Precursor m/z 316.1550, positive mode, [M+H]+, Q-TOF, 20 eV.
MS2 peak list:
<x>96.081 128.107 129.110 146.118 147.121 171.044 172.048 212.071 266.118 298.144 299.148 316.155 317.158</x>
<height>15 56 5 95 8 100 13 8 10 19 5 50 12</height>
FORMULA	C18H21NO4
SMILES	C(=O)(c1cc2ccccc2cc1O)N1CCC(O)(COC)CC1
